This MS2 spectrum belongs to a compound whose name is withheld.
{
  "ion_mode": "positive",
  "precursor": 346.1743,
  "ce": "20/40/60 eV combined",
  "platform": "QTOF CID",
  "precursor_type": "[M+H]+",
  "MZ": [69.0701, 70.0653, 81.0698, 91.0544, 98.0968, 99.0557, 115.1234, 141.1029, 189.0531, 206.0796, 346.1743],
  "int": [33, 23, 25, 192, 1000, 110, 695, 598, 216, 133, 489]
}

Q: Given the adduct [M+H]+, what is the neutral mass? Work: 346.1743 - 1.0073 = 345.1670 Da.
The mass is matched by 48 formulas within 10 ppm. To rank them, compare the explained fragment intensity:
C16H22F3N3O2 +1.8 ppm, 100%
C14H19N9O2 +2.5 ppm, 100%
C18H23N3O4 -5.3 ppm, 100%
Fragment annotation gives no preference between C16H22F3N3O2 and C14H19N9O2; C16H22F3N3O2 is the formula (+1.8 ppm, RDBE 6).
MS2 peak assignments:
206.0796 C9H11F3NO+, loss of C7H12N2O
189.0531 C9H8F3O+, loss of C7H15N3O
141.1029 C7H13N2O+, loss of C9H10F3NO
115.1234 C6H15N2+, loss of C10H8F3NO2
99.0557 C4H7N2O+, loss of C12H16F3NO
98.0968 C6H12N+, loss of C10H11F3N2O2
91.0544 C7H7+, loss of C9H16F3N3O2; benzyl/tropylium
Bond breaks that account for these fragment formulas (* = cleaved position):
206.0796 *NCc1ccccc1OCC(F)(F)F
189.0531 *Cc1ccccc1OCC(F)(F)F
141.1029 *C(=O)NC1CCNC(C)C1
115.1234 *NC1CCNC(C)C1
So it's CC1CC(NC(=O)NCc2ccccc2OCC(F)(F)F)CCN1, which fits C16H22F3N3O2.
